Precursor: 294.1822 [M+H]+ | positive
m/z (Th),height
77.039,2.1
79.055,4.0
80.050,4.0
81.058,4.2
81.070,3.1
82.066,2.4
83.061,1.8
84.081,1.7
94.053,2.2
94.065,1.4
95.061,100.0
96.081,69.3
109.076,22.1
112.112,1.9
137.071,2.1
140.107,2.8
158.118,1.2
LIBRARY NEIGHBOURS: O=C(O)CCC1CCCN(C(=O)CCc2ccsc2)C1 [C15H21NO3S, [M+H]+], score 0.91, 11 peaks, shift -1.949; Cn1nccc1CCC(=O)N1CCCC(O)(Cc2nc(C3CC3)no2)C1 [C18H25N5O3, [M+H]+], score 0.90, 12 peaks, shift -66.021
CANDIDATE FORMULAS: C12H24FN3O4 (-0.5 ppm), C14H28ClNO3 (-2.9 ppm), C15H23N3O3 (+3.3 ppm), C13H25F2N3S (+4.1 ppm), C15H26ClF2N (+9.3 ppm); 14 CHNOPSFCl formulas within 10 ppm
FORMULA: C15H23N3O3
SMILES: Cn1nccc1CCC(=O)N1CCCC(CCC(=O)O)C1
INSTRUMENT: Bruker timsTOF Pro 2
COLLISION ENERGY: 60 eV
CCS: 159.7
